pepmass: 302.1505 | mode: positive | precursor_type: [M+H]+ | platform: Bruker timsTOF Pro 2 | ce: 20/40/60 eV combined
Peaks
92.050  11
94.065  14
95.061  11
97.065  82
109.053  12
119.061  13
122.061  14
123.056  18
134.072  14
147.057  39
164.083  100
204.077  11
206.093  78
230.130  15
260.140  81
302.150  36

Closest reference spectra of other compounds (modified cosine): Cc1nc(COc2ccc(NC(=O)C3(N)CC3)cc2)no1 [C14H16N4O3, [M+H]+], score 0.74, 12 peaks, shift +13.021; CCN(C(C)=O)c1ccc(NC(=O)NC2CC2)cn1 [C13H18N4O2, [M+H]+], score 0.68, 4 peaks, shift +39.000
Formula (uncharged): C16H19N3O3
What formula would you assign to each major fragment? 260.140 C14H18N3O2+, 164.083 C8H10N3O+, 97.065 C6H9O+
Elucidated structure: Cc1nc(COc2ccc(NC(=O)C3CC3(C)C)cc2)no1
What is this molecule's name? (1S)-2,2-dimethyl-N-{4-[(5-methyl-1,2,4-oxadiazol-3-yl)methoxy]phenyl}cyclopropane-1-carboxamide
